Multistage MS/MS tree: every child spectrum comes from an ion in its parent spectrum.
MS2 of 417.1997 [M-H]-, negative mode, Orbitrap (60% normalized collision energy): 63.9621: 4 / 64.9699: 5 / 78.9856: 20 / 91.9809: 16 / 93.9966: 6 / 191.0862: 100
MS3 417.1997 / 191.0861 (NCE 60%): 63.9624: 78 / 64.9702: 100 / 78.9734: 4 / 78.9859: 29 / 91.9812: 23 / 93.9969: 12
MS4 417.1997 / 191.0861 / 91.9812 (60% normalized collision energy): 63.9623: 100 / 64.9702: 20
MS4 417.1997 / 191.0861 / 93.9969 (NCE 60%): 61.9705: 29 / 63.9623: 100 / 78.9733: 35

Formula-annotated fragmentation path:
C18H33N4O3S2-, minus C11H18N2OS gives C7H15N2O2S-, minus C6H13N gives CH2NO2S-
C18H33N4O3S2-, minus C11H18N2OS gives C7H15N2O2S-, minus C6H11N gives CH4NO2S-
formula: C18H34N4O3S2
smiles: CS(=O)(=O)NCC1CCCCN1C(=O)NCC1(N2CCSCC2)CCCC1
